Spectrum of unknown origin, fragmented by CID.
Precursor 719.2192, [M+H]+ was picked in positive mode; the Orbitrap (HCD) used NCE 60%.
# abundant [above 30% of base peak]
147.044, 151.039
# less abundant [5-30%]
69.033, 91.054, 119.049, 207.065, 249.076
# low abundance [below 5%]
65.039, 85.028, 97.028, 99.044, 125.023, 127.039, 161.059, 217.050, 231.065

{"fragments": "249.076 C13H13O5+; 207.065 C11H11O4+; 151.039 C8H7O3+; 147.044 C9H7O2+; 125.023 C6H5O3+; 119.049 C8H7O+; 91.054 C7H7+; 69.033 C4H5O+", "formula": "C34H38O17", "rdbe": "16", "smiles": "COc1cc(-c2c(C)cc(OC3OC(CO)C(O)C(O)C3O)cc2OC2OC(CO)C(O)C(O)C2OC(=O)C=Cc2ccc(O)cc2)oc(=O)c1", "name": "Aloenin B", "main_family": "Asphodelaceae"}
